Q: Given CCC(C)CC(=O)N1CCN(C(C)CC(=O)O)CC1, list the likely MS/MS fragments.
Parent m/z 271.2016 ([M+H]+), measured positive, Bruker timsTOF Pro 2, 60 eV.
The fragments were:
Ion m/z | rel_int % | Ion
113.108 | 100 | C6H13N2+
84.081 | 49 | C5H10N+
70.066 | 40 | C4H8N+
84.068 | 27 | C4H8N2+
87.092 | 20 | C4H11N2+
85.076 | 10 | C4H9N2+
98.084 | 6 | C5H10N2+
83.061 | 4 | C4H7N2+
68.049 | 4 | C4H6N+
112.076 | 3 | C6H10NO+
97.073 | 2 | 
